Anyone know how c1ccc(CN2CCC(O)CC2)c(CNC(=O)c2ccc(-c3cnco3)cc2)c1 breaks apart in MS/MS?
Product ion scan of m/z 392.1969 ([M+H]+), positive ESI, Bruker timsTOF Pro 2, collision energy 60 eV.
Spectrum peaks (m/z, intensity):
- Less abundant: 144.0449 / 117.0339 / 116.0499 / 105.0700
- Abundant: 172.0400 / 89.0386
